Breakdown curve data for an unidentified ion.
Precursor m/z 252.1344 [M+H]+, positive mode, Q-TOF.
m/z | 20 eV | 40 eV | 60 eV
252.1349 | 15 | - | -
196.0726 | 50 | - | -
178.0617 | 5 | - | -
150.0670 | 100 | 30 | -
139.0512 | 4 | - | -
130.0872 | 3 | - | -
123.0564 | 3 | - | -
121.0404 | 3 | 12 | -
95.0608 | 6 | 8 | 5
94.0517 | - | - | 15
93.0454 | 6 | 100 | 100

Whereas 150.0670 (C7H8N3O+) is the most intense fragment under gentle conditions, 93.0454 (C5H5N2+) prevails under harsh ones.
Question: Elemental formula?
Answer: C12H17N3O3
Question: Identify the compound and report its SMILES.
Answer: CCC(C)N(CC(=O)O)C(=O)c1ccnc(C)n1
Question: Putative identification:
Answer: 2-[N-(butan-2-yl)-1-(2-methylpyrimidin-4-yl)formamido]acetic acid
